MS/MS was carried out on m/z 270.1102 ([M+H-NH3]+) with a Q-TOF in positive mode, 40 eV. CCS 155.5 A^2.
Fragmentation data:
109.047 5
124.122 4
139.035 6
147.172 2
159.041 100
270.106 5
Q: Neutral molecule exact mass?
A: 286.1293
Q: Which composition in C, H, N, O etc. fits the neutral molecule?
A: C14H17F3N2O
Q: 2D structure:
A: C1C(C(N)=O)CCCN1Cc1cccc(C(F)(F)F)c1
